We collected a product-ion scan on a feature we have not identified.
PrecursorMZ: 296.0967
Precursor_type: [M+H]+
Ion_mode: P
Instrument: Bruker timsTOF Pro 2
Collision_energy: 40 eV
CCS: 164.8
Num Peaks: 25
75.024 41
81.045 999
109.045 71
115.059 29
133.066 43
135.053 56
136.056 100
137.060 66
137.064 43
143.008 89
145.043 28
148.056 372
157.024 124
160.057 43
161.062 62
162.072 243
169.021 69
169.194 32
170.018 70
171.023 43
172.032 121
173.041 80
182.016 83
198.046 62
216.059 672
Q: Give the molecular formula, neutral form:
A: C14H15ClFN3O
Q: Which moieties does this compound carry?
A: tertiary amine, benzene ring, morpholine, imidazole, aryl fluoride, aryl chloride
Q: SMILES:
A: Fc1ccc(C2CN(Cc3c[nH]cn3)CCO2)c(Cl)c1
Q: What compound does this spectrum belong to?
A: 2-(2-chloro-4-fluorophenyl)-4-[(1H-imidazol-4-yl)methyl]morpholine
